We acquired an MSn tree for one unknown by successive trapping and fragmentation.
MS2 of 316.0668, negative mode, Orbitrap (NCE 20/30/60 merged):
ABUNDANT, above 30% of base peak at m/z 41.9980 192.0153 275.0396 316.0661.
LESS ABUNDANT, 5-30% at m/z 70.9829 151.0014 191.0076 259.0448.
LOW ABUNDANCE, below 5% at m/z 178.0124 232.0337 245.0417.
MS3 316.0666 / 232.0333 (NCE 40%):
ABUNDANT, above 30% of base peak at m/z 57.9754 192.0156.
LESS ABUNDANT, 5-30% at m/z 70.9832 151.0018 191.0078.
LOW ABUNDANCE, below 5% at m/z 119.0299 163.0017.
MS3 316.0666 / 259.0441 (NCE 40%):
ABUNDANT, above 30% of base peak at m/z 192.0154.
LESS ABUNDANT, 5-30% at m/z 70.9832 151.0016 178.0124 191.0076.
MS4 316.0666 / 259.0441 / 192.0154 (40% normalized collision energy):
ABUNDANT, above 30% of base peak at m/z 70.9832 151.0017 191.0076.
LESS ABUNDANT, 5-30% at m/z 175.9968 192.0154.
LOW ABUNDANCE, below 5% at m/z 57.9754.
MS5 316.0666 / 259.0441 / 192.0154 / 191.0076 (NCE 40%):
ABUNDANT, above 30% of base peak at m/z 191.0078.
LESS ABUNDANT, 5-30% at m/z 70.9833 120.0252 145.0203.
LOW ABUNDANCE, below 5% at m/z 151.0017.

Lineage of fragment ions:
C14H11FN5OS-, minus C3H4N2O gives C11H7FN3S-
C14H11FN5OS-, minus C2H3NO gives C12H8FN4S-, minus C3H3N2 gives C9H5FN2S-, minus H gives C9H4FN2S-
ADDUCT	[M-H]-
FORMULA	C14H12FN5OS
SMILES	CC(=NNc1nc(-c2ccc(F)cc2)cs1)c1nonc1C
